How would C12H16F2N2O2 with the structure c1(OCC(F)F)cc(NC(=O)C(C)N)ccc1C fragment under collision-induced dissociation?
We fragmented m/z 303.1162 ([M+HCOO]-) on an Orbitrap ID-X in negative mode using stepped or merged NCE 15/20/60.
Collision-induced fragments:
257.1109, 1.00
148.0398, 0.70
44.9977, 0.27
121.0529, 0.03
